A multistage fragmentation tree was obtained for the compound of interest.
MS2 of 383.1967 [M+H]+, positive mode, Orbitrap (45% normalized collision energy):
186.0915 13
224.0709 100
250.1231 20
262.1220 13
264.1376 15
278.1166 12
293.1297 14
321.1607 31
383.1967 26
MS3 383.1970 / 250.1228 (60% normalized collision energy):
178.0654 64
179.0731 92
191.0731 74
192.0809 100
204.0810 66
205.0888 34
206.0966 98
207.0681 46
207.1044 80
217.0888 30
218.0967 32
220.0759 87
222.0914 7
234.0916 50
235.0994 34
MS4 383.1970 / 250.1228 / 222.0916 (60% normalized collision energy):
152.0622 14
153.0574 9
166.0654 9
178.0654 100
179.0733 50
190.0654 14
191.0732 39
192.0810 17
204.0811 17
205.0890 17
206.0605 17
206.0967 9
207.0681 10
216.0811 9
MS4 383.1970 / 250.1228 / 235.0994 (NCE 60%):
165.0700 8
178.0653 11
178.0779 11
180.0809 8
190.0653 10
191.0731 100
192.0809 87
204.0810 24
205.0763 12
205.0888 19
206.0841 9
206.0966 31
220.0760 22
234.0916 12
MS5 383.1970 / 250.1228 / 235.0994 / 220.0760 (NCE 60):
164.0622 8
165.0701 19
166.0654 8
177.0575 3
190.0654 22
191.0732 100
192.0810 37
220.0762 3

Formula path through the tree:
C22H27N2O4+, minus C5H11NO3 gives C17H16NO+, minus C2H4 gives C15H12NO+
C22H27N2O4+, minus C5H11NO3 gives C17H16NO+, minus CH3 gives C16H13NO+, minus CH3 gives C15H10NO+
Determine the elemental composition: C22H26N2O4
What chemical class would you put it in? Alkaloids and derivatives > Corynanthean-type alkaloids
Annotated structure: c12cc(OC)ccc1N=C1C3CC4C(=CC)CN3CCC12C4(CO)C(=O)OC
Library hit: Nerbobscurine
